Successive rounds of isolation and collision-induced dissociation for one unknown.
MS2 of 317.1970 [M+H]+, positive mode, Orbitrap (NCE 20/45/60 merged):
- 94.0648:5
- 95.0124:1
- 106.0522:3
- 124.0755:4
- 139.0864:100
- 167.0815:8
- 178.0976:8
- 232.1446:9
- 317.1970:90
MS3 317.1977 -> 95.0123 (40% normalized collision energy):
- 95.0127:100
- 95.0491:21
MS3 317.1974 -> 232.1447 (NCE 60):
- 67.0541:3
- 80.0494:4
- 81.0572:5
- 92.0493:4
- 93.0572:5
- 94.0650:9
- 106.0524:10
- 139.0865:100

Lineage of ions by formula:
C17H25N4O2+ -(C4H7NO)-> C13H18N3O+
Proposed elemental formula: C17H24N4O2. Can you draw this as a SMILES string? C1CCN(C2CCN(C(=O)c3cc(N(C)C)ccn3)CC2)C1=O. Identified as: 1-{1-[4-(dimethylamino)pyridine-2-carbonyl]piperidin-4-yl}pyrrolidin-2-one.
